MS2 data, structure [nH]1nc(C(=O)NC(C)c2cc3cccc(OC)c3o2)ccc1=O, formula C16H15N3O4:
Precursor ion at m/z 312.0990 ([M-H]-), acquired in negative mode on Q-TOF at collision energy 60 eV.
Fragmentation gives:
-----
mz:95.025 ab:1.00 C4H3N2O-
mz:174.055 ab:0.30 C10H8NO2-
mz:160.040 ab:0.25
mz:159.046 ab:0.17 C10H7O2-
mz:130.043 ab:0.07 C7H4N3-
mz:133.029 ab:0.07 C8H5O2-
mz:175.063 ab:0.06 C10H9NO2-
mz:131.047 ab:0.05
mz:134.038 ab:0.05
mz:105.034 ab:0.04 C7H5O-
mz:131.051 ab:0.02 C9H7O-
-----
